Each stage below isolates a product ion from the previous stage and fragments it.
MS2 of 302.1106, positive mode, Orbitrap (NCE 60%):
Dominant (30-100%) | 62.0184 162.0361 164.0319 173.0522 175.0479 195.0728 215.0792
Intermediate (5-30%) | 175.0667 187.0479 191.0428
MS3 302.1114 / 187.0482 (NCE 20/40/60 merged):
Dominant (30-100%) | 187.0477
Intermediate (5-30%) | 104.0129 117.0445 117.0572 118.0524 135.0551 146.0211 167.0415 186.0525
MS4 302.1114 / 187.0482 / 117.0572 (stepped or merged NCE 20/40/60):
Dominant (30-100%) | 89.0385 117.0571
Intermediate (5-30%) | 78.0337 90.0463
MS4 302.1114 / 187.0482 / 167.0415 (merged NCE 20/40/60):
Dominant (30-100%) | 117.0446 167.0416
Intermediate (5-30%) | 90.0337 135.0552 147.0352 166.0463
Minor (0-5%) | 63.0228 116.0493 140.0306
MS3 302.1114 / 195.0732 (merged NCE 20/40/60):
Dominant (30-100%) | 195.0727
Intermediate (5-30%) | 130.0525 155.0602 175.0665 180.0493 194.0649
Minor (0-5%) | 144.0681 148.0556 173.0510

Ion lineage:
C13H15F3N3O2+, minus C5H9NO2 gives C8H6F3N2+, minus FH gives C8H5F2N2+
C13H15F3N3O2+, minus C3H6FNO2 gives C10H9F2N2+
ADDUCT: [M+H]+
FORMULA: C13H14F3N3O2
SMILES: O=C1OCCN1C1CCN(c2cccc(C(F)(F)F)n2)C1
